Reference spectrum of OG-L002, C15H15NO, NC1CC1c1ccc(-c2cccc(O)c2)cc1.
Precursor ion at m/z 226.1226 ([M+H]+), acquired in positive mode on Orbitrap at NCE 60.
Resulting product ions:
165.0701:100[C13H9+] 194.0729:77[C14H10O+] 189.0701:54 166.0779:45[C13H10+] 190.0779:40[C15H10+] 181.0650:29[C13H9O+] 191.0858:17[C15H11+] 115.0543:13[C9H7+] 152.0622:11[C12H8+] 153.0700:10[C12H9+] 107.0492:6 176.0624:6[C14H8+] 116.0621:5[C9H8+] 141.0701:5[C11H9+] 207.0810:4 91.0543:4[C7H7+]
